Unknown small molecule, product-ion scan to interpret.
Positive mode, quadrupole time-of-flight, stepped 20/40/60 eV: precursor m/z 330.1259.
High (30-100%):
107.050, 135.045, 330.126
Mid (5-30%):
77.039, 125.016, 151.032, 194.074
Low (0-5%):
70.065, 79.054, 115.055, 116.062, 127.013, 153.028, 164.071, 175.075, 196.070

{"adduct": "[M+H]+", "formula": "C19H20ClNO2", "groups": "carboxylic acid, tertiary amine, benzene ring, pyrrolidine, aryl chloride", "smiles": "c1ccc(Cl)c(CC2CCCN2Cc2ccc(C(=O)O)cc2)c1"}
